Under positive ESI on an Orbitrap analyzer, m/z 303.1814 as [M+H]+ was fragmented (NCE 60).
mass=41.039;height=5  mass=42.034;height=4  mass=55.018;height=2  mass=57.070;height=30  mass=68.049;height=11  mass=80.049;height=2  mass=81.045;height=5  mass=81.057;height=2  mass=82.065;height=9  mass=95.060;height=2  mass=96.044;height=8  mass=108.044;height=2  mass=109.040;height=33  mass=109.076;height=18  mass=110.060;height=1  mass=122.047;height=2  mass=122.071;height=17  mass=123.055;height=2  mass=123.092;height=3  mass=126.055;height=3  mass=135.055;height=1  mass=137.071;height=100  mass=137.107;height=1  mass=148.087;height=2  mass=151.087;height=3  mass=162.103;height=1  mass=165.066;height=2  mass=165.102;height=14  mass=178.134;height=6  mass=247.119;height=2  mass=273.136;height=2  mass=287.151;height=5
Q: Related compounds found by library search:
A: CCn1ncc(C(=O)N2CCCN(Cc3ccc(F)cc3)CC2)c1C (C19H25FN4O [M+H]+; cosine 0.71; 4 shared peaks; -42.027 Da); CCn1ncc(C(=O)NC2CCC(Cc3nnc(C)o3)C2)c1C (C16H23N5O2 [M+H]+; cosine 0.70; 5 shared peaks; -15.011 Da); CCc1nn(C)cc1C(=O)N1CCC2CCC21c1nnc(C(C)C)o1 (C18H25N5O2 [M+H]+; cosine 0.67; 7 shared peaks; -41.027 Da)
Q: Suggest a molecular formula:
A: C16H22N4O2
Q: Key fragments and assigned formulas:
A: 137.071 C7H9N2O+, 122.071 C6H8N3+, 109.076 C6H9N2+, 109.040 C5H5N2O+, 57.070 C4H9+
Q: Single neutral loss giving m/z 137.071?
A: C9H14N2O
Q: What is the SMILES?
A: c1(C(=O)N(C)c2ccc(OC)nc2)cc(C(C)(C)C)nn1C
